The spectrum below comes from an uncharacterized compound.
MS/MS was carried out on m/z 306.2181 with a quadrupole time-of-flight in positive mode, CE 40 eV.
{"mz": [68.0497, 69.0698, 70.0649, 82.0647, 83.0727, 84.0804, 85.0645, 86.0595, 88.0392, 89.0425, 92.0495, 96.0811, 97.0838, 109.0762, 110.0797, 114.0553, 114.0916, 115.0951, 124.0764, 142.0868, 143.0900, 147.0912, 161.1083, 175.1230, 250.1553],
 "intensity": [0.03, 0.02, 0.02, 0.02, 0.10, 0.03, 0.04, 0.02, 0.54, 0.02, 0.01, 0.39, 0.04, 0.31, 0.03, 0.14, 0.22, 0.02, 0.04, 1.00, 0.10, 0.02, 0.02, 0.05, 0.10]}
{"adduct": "[M+H]+", "formula": "C17H27N3O2", "smiles": "Cc1cccc(NC2CCN(CC(=O)OC(C)(C)C)CC2)n1"}
